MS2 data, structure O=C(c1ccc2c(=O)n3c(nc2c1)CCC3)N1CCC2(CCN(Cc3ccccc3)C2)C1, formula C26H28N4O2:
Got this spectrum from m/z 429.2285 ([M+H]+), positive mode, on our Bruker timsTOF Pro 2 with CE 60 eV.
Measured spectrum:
+++ (>30%) | 91.055 [C7H7+]
++ (5-30%) | 185.071 [C11H9N2O+] / 213.066 [C12H9N2O2+]
+ (<5%) | 65.039 [C5H5+]
